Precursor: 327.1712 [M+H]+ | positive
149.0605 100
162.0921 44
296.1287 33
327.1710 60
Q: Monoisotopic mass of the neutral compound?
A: 326.1630
Q: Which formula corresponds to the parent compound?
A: C19H22N2O3
Q: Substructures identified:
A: amide, secondary amine, benzene ring
Q: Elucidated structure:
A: CNCCc1ccccc1C(=O)NCc1ccc2c(c1)OCCO2
Q: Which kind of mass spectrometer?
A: Bruker timsTOF Pro 2
Q: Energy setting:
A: 20 eV
Q: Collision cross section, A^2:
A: 185.0
